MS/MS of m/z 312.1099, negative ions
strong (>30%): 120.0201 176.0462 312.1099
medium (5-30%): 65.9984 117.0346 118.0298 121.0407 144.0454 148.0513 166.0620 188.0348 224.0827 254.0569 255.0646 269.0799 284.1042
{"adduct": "[M-H]-", "formula": "C15H15N5O3", "precursor_ion": "C15H14N5O3-", "fragments": "117.0346 C8H5O-", "smiles": "CCn1nnc2c(=O)n(CC(=O)c3ccc(OC)cc3)cnc21", "instrument": "Orbitrap ID-X, MSn scans merged into one pseudo-MS2", "collision_energy": "merged NCE 20/30/40/60"}
